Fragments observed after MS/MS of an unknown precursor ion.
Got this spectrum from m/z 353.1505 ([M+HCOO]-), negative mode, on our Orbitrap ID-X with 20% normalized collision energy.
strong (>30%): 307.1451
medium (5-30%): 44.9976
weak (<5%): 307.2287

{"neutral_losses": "CH2O2 (formic acid from the adduct) to 307.1451", "formula": "C19H20N2O2", "smiles": "c1ccccc1C(C)NC(=O)c1ccc(NC(=O)C2CC2)cc1"}
